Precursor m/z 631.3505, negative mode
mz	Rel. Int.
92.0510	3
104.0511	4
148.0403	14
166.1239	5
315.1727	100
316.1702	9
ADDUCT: [2M-H]-
FORMULA: C18H24N2O3
SMILES: CC(C)=CC1C(C(=O)NC(Cc2ccncc2)C(=O)O)C1(C)C
INSTRUMENT: Bruker timsTOF Pro 2
COLLISION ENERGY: stepped 20/40/60 eV
CCS: 257.6
